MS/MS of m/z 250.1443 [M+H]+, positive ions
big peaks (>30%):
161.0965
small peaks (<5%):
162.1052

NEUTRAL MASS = 249.1365
CANDIDATE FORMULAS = C14H19NO3 (+2.1 ppm), C12H21F2NS (+3.0 ppm), C9H20ClN5O (+5.6 ppm), C8H20N5O2P (+6.3 ppm), C12H16FN5 (-7.8 ppm); 8 CHNOPSFCl formulas within 10 ppm
FORMULA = C14H19NO3
FRAGMENTS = 161.0965 C11H13O+
RDBE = 6
SMILES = CC(NC(=O)c1ccc(C(C)(C)C)cc1)C(=O)O
INSTRUMENT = Bruker timsTOF Pro 2
COLLISION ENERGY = 20 eV
CCS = 162.9
